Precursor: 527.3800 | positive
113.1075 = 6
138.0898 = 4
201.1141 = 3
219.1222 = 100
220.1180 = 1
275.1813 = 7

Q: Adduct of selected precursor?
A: [2M+Na]+
Q: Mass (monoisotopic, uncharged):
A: 252.1950
Q: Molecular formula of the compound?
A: C13H24N4O
Q: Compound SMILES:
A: CC(O)C1CCN(Cc2ncnn2C(C)(C)C)C1
Q: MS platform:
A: Bruker timsTOF Pro 2
Q: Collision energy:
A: 60 eV
Q: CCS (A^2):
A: 225.7
